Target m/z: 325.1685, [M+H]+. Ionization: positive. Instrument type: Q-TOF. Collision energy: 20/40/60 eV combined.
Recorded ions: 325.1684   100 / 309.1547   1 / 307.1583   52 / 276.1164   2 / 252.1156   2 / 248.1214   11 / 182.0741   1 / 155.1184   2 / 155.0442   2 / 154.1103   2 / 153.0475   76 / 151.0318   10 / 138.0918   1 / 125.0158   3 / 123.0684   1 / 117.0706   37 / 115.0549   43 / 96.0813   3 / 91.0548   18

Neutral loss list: H2O (water) to 307.1583. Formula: C17H25ClN2O2. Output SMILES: CCc1cccc(Cl)c1CN1CCCC(O)(CC(=O)NC)C1.
